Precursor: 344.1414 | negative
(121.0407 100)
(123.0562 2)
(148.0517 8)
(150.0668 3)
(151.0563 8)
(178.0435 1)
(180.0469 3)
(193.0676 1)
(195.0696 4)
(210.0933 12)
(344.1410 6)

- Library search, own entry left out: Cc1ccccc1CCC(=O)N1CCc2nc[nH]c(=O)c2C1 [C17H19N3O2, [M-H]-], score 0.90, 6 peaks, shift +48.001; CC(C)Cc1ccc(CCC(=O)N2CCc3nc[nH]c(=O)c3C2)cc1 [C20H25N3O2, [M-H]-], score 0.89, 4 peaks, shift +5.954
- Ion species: [M-H]-
- Monoisotopic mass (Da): 345.1489
- Formulas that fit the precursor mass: C18H20FN3O3 (-0.6 ppm), C10H24FN5O5S (+1.3 ppm), C18H23N3O2S (-7.0 ppm), C18H20F5N (-8.4 ppm), C11H23N9S2 (-9.0 ppm); 60 CHNOPSFCl formulas within 10 ppm
- Best-fit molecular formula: C18H20FN3O3
- Identify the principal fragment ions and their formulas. 210.0933 C11H13FNO2-; 195.0696 C10H10FNO2-; 151.0563 C9H8FO-; 148.0517 C7H6N3O-; 121.0407 C6H5N2O-
- Name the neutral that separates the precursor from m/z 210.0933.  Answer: C7H6N2O
- Enter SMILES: COc1ccc(CC(C)C(=O)N2CCc3nc[nH]c(=O)c3C2)cc1F
- Instrument: Bruker timsTOF Pro 2
- Collision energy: 40 eV
- Collision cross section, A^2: 174.2
